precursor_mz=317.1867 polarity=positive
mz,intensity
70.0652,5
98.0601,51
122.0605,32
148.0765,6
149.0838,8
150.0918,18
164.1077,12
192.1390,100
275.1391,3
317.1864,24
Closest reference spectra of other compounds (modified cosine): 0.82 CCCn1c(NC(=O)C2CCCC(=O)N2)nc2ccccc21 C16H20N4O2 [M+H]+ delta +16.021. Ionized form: [M+H]+. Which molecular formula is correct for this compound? C18H24N2O3. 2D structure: CC(C)Oc1ccc2c(c1)CCCN2C(=O)C1CCCC(=O)N1. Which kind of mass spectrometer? Bruker timsTOF Pro 2. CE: 20/40/60 eV combined. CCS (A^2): 183.3.
